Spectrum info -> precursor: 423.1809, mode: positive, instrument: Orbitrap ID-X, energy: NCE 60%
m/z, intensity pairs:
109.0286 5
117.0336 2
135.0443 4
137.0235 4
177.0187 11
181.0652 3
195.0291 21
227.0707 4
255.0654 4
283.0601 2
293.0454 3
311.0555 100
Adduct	[M+H]+
Formula	C25H26O6
Smiles	CC(C)=CCc1c(O)c(CC=C(C)C)c2occ(-c3ccc(O)c(O)c3)c(=O)c2c1O
Name	6,8-Diprenylorobol
Main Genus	Millettia
